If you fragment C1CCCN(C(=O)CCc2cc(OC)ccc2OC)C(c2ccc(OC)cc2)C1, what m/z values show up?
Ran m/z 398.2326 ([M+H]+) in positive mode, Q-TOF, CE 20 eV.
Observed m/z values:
# M/Z	Abund [%]	Ion
98.097	7	C6H12N+
121.065	5	C8H9O+
151.076	15	C9H11O2+
189.128	3	C13H17O+
193.087	6	C11H13O3+
206.155	100	C13H20NO+
290.177	5	C17H24NO3+
398.233	70	C24H32NO4+
